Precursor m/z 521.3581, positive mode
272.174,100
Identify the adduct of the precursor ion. [2M+Na]+. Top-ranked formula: C14H23N3O. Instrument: Bruker timsTOF Pro 2. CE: 20 eV. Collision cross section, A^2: 236.3.
